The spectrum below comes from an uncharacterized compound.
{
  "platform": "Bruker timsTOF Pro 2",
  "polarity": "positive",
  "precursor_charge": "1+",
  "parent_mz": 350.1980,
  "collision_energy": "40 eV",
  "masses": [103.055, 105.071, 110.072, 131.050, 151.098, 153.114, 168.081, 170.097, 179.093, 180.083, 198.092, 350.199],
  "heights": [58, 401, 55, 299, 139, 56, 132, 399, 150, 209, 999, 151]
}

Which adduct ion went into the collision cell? [M+H]+. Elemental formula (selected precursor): C20H24N5O+. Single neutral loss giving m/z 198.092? C7H12N4. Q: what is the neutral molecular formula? C20H23N5O. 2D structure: CCc1nnc2n1CCN(C(=O)c1cccn1CCc1ccccc1)C2.
